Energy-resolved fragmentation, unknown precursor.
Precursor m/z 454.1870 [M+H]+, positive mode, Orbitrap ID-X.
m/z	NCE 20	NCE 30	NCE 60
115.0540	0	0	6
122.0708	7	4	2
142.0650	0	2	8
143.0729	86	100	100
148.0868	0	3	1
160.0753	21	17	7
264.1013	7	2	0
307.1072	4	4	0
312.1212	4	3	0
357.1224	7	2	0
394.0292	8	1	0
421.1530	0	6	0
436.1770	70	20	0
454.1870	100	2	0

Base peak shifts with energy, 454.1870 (C26H24N5O3+) first, then 143.0729 (C10H9N+) at the top of the ramp.
fragments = 436.1770 C26H22N5O2+; 160.0753 C10H10NO+; 143.0729 C10H9N+
formula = C26H23N5O3
smiles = COc1ccc(NC(=O)c2cc(C)nc3cc(C)nn23)cc1OCc1ccc2ccccc2n1
